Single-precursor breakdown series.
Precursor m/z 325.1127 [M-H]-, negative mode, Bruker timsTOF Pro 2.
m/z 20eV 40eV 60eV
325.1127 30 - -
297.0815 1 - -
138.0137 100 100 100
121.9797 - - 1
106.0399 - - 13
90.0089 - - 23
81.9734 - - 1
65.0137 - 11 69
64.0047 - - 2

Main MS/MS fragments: 138.0137 C5H4N3S-. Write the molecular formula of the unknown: C17H18N4OS. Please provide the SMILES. Cc1ccccc1C1(NC(=O)Nc2snc(C)c2C#N)CCC1.
